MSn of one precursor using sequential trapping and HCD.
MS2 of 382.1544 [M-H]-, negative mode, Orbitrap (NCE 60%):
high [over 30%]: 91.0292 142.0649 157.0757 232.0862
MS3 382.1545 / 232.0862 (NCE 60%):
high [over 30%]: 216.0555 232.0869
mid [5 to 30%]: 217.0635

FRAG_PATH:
C24H20N3O2-, minus C9H10O2 gives C15H10N3-
Q: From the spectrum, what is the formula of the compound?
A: C24H21N3O2
Q: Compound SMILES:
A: Cc1cc(NC(=O)c2cccn(Cc3ccccc3C)c2=O)c2ccccc2n1
